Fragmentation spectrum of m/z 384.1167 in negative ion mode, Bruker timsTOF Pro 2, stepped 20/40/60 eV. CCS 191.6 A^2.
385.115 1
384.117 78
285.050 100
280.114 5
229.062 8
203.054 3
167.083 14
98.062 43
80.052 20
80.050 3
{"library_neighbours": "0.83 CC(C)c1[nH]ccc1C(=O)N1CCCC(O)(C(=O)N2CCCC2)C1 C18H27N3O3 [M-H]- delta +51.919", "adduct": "[M-H]-", "candidate_formulas": "C11H20FN5O9 (-1.4 ppm), C17H18F3N3O4 (-2.5 ppm), C11H23ClF3N3O6 (+3.2 ppm); 121 CHNOPSFCl formulas within 10 ppm", "formula": "C17H18F3N3O4", "fragments": "285.050 C12H8F3N2O3-, 167.083 C8H11N2O2-, 98.062 C5H8NO-", "smiles": "O=C1C(NC(=O)N2CC3CC2CO3)CCN1c1cccc(OC(F)(F)F)c1", "name": "(1R,4R)-N-{2-oxo-1-[3-(trifluoromethoxy)phenyl]pyrrolidin-3-yl}-2-oxa-5-azabicyclo[2.2.1]heptane-5-carboxamide"}
